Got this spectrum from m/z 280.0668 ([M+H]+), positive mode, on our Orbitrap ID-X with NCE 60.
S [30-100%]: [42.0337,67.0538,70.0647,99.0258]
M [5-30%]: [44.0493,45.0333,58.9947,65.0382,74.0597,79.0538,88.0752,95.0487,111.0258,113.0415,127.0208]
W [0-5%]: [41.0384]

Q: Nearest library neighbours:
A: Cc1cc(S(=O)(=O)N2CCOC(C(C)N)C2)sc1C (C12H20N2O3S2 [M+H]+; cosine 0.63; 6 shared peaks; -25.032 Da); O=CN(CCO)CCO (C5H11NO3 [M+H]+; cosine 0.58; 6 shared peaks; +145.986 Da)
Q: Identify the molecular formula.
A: C10H17NO4S2
Q: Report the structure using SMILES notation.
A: Cc1cc(S(=O)(=O)N(CCO)CCO)sc1C
